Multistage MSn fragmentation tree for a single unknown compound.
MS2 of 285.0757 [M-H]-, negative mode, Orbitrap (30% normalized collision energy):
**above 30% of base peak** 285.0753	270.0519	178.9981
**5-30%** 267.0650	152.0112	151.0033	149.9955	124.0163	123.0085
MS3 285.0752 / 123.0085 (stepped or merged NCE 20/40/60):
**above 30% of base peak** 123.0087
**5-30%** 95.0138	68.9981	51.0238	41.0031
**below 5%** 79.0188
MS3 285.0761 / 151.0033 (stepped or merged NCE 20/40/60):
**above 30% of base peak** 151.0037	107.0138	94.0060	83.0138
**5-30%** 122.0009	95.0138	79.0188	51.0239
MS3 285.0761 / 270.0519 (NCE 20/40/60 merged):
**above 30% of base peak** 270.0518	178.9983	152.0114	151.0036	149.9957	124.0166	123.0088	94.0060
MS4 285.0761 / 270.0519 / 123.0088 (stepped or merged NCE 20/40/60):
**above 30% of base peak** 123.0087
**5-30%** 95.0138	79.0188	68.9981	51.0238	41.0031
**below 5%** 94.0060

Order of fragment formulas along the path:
C16H13O5-, minus C10H10O2 gives C6H3O3-
C16H13O5-, minus C9H10O gives C7H3O4-
C16H13O5-, minus CH3 gives C15H10O5-, minus C9H7O2 gives C6H3O3-
Question: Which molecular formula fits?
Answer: C16H14O5
Question: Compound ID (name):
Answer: 7-Hydroxy-6-methoxydihydroflavonol
Question: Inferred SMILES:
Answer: COc1cc2c(cc1O)OC(c1ccccc1)C(O)C2=O
